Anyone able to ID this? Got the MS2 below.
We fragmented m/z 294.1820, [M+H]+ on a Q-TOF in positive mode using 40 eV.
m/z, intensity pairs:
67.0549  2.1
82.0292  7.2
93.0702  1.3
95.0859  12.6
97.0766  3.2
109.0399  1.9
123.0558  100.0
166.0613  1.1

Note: [M+H]+ assumed; M = 294.1820 - 1.0073 = 293.1747 Da.
formula_candidates=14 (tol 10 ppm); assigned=C15H23N3O3; error=+2.7 ppm; rdbe=6
Peak-by-peak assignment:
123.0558 C6H7N2O+, loss of C9H17NO2
97.0766 C5H9N2+, loss of C10H15NO3
95.0859 C7H11+, loss of C8H13N3O3
82.0292 C4H4NO+, loss of C11H20N2O2
Cleavage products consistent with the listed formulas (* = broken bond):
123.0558 *C(=O)c1cn(C)nc1C
97.0766 *c1cn(C)nc1C
95.0859 *C1CCCCCC1*
Record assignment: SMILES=COC(=O)C1CCCCCC1NC(=O)c1cn(C)nc1C; formula=C15H23N3O3
